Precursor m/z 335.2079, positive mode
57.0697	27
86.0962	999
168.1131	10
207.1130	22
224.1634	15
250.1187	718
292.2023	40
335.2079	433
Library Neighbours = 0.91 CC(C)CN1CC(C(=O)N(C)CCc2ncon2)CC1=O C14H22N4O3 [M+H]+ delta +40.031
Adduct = [M+H]+
Neutral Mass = 334.2005
Candidate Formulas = C17H26N4O3 (+0.4 ppm), C10H26N10OS (-1.7 ppm), C17H34O2S2 (+1.8 ppm), C14H27FN4O4 (-3.0 ppm), C11H27N8O2P (+3.5 ppm); 10 CHNOPSFCl formulas within 5 ppm
Formula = C17H26N4O3
Fragments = 292.2023 C16H26N3O2+, 250.1187 C12H16N3O3+, 86.0962 C5H12N+
Neutral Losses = CHNO (isocyanic acid) to 292.2023
Diagnostic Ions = 57.0697 = butyl cation
Rdbe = 7
Groups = amide; lactam; piperidine
Smiles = CC(C)CN1CC(C(=O)N2CCC(Cc3ncon3)CC2)CC1=O
Instrument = Orbitrap ID-X
Collision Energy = 20% (normalized)
